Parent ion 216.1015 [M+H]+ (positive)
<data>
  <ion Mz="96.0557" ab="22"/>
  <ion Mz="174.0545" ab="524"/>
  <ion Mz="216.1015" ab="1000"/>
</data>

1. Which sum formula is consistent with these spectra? C8H14ClN5
2. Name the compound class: 1,3,5-triazines
3. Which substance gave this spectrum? atrazine
4. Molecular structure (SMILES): Clc1nc(NCC)nc(NC(C)C)n1
5. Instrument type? Orbitrap ID-X
6. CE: NCE 20
